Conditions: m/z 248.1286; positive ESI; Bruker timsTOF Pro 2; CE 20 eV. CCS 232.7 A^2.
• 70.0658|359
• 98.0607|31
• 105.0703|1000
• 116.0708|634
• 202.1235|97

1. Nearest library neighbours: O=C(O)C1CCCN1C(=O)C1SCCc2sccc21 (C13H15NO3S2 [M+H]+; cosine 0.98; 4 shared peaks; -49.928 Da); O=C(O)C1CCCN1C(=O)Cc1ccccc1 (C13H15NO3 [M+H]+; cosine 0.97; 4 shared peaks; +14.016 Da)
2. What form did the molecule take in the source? [M+H]+
3. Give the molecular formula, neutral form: C14H17NO3
4. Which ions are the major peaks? 202.1235 C13H16NO+; 116.0708 C5H10NO2+; 105.0703 C8H9+; 98.0607 C5H8NO+; 70.0658 C4H8N+
5. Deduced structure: Cc1ccc(CC(=O)NC2(C(=O)O)CCC2)cc1
